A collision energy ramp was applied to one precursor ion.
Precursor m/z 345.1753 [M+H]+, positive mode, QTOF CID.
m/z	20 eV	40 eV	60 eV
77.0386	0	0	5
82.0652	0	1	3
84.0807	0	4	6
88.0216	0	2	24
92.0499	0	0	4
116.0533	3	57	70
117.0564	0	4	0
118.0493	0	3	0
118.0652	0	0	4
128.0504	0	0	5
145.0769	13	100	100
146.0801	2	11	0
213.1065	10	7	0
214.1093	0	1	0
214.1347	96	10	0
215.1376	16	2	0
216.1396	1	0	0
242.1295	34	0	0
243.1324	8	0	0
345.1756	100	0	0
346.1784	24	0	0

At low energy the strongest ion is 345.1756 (C18H25N4OS+), but at high energy 145.0769 (C9H9N2+) outgrows it.
- Key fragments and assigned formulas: 242.1295 C14H16N3O+, 214.1347 C13H16N3+, 213.1065 C10H17N2OS+, 145.0769 C9H9N2+, 116.0533 C5H10NS+, 88.0216 C3H6NS+
- Formula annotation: C18H24N4OS
- Give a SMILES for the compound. c1cccc2c1nc(CN1CCCC1C(=O)N1CCSCC1)n2C
- Name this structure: 1-methyl-2-{[2-(thiomorpholine-4-carbonyl)pyrrolidin-1-yl]methyl}-1H-1,3-benzodiazole
